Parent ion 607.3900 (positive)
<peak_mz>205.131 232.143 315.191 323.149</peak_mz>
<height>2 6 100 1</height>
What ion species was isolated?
[2M+Na]+
Molecular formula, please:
C14H24N6O
Product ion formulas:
315.191 C14H24N6NaO+
Structure, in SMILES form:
CCC1(CNC(=O)NCc2nnnn2C2CC2)CCCC1
Instrument:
Bruker timsTOF Pro 2
Which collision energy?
40 eV
Collision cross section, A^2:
250.0
